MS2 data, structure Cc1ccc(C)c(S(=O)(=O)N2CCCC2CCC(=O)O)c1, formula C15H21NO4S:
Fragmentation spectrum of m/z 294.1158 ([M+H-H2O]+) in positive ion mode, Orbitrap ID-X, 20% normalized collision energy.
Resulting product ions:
Big peaks [> 30 %]: 123.0802 / 169.0318 [C8H9O2S+] | Mid-size peaks [5–30 %]: 294.1171 / 105.0696 [C8H9+] / 79.0209 / 124.0755 [C7H10NO+] | Small peaks [≤ 5 %]: 121.0643
